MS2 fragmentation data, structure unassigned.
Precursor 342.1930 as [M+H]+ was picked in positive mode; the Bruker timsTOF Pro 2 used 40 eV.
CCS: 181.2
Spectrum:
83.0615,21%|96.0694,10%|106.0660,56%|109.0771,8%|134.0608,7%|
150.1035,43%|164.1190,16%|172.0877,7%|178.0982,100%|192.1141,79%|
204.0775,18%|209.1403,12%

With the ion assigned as [M+H]+, the free molecule has mass 342.1930 - 1.0073 = 341.1857.
At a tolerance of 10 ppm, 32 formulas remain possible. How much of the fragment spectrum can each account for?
C9H25FN9O2P +1.3 ppm, 100%
C18H23N5O2 +1.6 ppm, 100%
C15H24FN5O3 -1.7 ppm, 100%
Rather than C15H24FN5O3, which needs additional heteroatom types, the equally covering C18H23N5O2 is selected (+1.6 ppm, RDBE 10).
Interpretation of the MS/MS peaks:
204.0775 C10H10N3O2+, loss of C8H14N2
192.1141 C10H14N3O+, loss of C8H10N2O
178.0982 C9H12N3O+, loss of C9H12N2O
164.1190 C9H14N3+, loss of C9H10N2O2
150.1035 C8H12N3+, loss of C10H12N2O2
106.0660 C7H8N+, loss of C11H16N4O2
83.0615 C4H7N2+, loss of C14H17N3O2
Bond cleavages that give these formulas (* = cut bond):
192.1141 *C1CCC(=O)N(C)C1c1nccn1C
106.0660 *c1[nH]ccc1C1CC1
83.0615 *c1nccn1C
The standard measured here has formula C18H23N5O2 and structure Cn1ccnc1C1C(NC(=O)c2[nH]ccc2C2CC2)CCC(=O)N1C.
